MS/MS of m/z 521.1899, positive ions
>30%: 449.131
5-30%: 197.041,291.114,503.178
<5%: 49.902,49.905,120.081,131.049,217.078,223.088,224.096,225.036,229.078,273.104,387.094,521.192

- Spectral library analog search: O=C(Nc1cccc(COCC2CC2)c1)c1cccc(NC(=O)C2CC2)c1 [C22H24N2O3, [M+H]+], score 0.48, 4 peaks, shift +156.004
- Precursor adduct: [M+H]+
- Which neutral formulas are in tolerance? C21H33N2O11P (+0.8 ppm), C26H27F3N2O6 (+1.0 ppm), C13H33Cl2F3N10O2S (-2.2 ppm); 224 CHNOPSFCl formulas within 5 ppm
- Suggest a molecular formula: C26H27F3N2O6
- What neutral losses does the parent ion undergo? H2O (water) to 503.178
- Likely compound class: Indoles and derivatives / N-alkylindoles
- Which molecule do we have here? Tezacaftor
- Assigned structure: c1(C2(C(=O)Nc3cc4cc(C(C)(C)CO)n(CC(O)CO)c4cc3F)CC2)ccc2c(c1)OC(F)(F)O2
- MS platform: Orbitrap ID-X
- Collision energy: NCE 30
